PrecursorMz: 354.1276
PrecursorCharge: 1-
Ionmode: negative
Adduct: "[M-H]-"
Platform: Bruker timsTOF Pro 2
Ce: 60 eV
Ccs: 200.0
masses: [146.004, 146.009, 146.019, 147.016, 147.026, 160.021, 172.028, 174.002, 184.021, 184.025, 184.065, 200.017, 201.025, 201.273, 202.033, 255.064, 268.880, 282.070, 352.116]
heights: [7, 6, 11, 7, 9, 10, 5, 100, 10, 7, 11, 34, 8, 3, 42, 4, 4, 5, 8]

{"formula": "C19H21N3O2S", "fragments": "282.070 C15H12N3OS-, 201.025 C11H7NOS-, 200.017 C11H6NOS-, 184.025 C11H6NS-, 174.002 C9H4NOS-, 147.016 C8H5NS-, 146.009 C8H4NS-", "rdbe": "11", "smiles": "CC(=O)N1CCCC(c2nc(-c3ccc4c(c3)CCC(=O)N4)cs2)C1"}
